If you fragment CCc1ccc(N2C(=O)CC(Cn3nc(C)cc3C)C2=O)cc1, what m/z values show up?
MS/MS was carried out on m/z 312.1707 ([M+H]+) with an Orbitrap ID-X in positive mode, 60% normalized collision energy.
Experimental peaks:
* 67.0177 | 41 C4H3O+
* 97.0758 | 95 C5H9N2+
* 105.0697 | 13 C8H9+
* 106.0649 | 66 C7H8N+
* 120.0805 | 29 C8H10N+
* 124.1116 | 74
* 132.0805 | 15 C9H10N+
* 134.0962 | 59 C9H12N+
* 148.0754 | 27 C9H10NO+
* 150.1272 | 14
* 159.0675 | 53 C10H9NO+
* 160.0754 | 100 C10H10NO+
* 170.0962 | 23 C12H12N+
* 188.0704 | 79 C11H10NO2+
* 188.1067 | 38 C12H14NO+
* 216.1017 | 56 C13H14NO2+
